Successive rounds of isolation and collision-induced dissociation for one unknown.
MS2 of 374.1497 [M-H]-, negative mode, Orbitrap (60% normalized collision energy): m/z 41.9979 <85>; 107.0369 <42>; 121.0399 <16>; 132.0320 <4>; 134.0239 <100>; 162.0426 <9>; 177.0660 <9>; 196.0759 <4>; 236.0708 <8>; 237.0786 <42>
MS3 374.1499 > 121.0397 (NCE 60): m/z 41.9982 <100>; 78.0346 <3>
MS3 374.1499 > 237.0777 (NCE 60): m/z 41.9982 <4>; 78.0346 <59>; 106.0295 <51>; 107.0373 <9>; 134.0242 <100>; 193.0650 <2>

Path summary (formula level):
C22H20N3O3- -(C7H9N2O)-> C15H11NO2-
{"formula": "C22H21N3O3", "smiles": "c1(CC(NC(=O)c2cccnc2)C(=O)Nc2ccc(OC)cc2)ccccc1"}
